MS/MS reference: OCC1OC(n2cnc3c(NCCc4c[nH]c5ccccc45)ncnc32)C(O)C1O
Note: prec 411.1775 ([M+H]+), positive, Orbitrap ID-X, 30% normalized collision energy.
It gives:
**major [> 30 %]** 144.081 / 279.136
**moderate [5–30 %]** 136.062
**minor [≤ 5 %]** 148.062
